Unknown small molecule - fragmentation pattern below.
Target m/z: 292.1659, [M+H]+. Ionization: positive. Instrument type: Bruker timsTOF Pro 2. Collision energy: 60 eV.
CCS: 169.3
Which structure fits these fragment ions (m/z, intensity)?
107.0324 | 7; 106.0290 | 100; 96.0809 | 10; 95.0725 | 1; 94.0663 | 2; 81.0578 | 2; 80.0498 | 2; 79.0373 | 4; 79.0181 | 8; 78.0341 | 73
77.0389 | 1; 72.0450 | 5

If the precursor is [M+H]+, then M = 292.1659 - 1.0073 = 291.1586 Da.
Mass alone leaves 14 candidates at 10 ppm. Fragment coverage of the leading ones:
C15H21N3O3 +1.1 ppm, 100%
C13H23F2N3S +1.9 ppm, 51%
C9H22N7O2P +4.7 ppm, 50%
C13H18FN7 -7.4 ppm, 95%
Best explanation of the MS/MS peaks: C15H21N3O3 (+1.1 ppm, RDBE 7).
Identify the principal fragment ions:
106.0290 C6H4NO+, loss of C9H18N2O2
96.0809 C6H10N+, loss of C9H12N2O3
79.0181 C5H3O+, loss of C10H19N3O2
78.0341 C5H4N+, loss of C10H18N2O3
72.0450 C3H6NO+, loss of C12H16N2O2
Cleaved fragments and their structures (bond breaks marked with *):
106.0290 *Cc1ccc(C#N)o1
79.0181 *Cc1ccc(*)o1
72.0450 *C(=O)N(C)C
Record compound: 2-{1-[(5-cyanofuran-2-yl)methyl]-3-hydroxypiperidin-3-yl}-N,N-dimethylacetamide [C15H21N3O3] C(c1ccc(C#N)o1)N1CCCC(O)(CC(=O)N(C)C)C1
